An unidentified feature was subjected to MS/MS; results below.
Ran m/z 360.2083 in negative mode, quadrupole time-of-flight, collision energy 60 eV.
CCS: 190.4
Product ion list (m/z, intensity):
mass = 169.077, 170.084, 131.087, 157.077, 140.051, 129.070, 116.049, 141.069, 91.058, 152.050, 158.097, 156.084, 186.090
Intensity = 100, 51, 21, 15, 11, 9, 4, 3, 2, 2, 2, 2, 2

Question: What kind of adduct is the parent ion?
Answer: [M-H]-
Question: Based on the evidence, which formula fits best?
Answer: C23H27N3O
Question: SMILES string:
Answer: Cc1cccc(-c2[nH]ncc2CN2CCCC(CO)(c3ccccc3)C2)c1
